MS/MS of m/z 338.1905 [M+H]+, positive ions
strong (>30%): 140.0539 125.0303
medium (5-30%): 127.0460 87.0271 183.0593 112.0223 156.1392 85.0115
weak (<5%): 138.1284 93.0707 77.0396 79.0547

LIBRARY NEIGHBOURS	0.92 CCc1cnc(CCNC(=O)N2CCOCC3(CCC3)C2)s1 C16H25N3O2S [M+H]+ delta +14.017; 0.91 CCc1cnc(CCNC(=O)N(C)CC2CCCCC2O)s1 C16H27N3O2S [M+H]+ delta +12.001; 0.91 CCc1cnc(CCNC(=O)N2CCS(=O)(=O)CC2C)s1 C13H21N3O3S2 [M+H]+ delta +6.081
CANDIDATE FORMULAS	C15H21F2N7 (+1.7 ppm), C17H27N3O2S (+2.4 ppm), C15H29FNO4P (+4.2 ppm), C19H28ClNO2 (+7.0 ppm), C18H28NO3P (+7.5 ppm); 30 CHNOPSFCl formulas within 10 ppm
FORMULA	C17H27N3O2S
SMILES	CCc1cnc(CCNC(=O)N2CCC(C3CCCO3)CC2)s1
INSTRUMENT	Bruker timsTOF Pro 2
COLLISION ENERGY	60 eV
CCS	186.1
